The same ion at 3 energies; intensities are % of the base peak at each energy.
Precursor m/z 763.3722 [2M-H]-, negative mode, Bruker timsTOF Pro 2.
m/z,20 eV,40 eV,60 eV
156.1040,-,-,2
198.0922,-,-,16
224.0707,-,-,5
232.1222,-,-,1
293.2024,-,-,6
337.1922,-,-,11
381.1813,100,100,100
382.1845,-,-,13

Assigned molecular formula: C22H26N2O4
Q: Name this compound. 3-(1-{1-[(3-methylphenyl)methyl]-2-oxo-1,2-dihydropyridine-3-carbonyl}piperidin-2-yl)propanoic acid
What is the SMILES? C(CC1CCCCN1C(=O)c1cccn(Cc2cccc(C)c2)c1=O)C(=O)O
